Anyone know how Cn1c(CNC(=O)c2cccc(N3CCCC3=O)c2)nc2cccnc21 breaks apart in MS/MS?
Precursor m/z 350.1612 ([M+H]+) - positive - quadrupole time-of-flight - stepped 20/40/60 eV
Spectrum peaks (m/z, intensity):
# mass/charge  intensity  Ion
104.0505  61  C7H6N+
117.0580  59  C8H7N+
132.0454  82  C8H6NO+
132.0818  55  C9H10N+
146.0723  241  C8H8N3+
160.0765  521  C10H10NO+
188.0714  777  C11H10NO2+
350.1615  999  C19H20N5O2+
